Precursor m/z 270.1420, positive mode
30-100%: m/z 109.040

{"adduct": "[M+H]+", "formula": "C13H17F2N3O", "precursor_ion": "C13H18F2N3O+", "groups": "amide; piperidine; pyrazole", "smiles": "Cn1ccc(C(=O)N2C3CCCC2CC(F)(F)C3)n1", "instrument": "Bruker timsTOF Pro 2", "collision_energy": "60 eV", "ccs": "154.6"}
